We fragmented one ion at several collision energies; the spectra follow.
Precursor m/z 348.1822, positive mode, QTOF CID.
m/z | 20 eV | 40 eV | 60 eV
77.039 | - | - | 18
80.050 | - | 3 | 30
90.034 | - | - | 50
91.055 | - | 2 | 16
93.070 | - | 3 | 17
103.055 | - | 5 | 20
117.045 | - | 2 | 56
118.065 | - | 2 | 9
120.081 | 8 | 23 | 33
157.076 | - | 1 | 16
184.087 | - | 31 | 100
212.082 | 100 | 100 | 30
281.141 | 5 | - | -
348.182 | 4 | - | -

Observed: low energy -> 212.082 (C12H10N3O+) base peak; high energy -> 184.087 (C11H10N3+) base peak.
Adduct	[M+H]+
Fragments	212.082 C12H10N3O+; 184.087 C11H10N3+; 120.081 C8H10N+; 117.045 C7H5N2+; 103.055 C8H7+; 93.070 C7H9+; 91.055 C7H7+; 90.034 C6H4N+
Formula	C20H21N5O
Smiles	O=C(c1ccc(-c2nc(C3CC3)n[nH]2)cc1)N1CCCC1c1ccc[nH]1
